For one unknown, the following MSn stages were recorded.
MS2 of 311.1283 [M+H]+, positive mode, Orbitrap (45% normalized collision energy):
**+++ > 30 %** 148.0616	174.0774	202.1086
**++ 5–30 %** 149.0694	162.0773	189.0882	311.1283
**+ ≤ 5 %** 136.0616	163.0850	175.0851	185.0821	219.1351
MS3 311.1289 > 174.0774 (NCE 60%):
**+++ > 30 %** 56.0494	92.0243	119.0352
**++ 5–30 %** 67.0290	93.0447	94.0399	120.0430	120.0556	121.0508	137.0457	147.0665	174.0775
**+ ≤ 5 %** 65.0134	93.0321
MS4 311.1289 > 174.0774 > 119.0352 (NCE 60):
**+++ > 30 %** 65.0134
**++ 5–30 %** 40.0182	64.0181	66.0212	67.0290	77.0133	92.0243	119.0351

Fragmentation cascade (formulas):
C12H19N6O2S+ -(C4H11NO2S)-> C8H8N5+ -(C3H5N)-> C5H3N4+
{"formula": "C12H18N6O2S", "smiles": "CCS(=O)(=O)NC1CCN(c2ncnc3nc[nH]c23)CC1"}
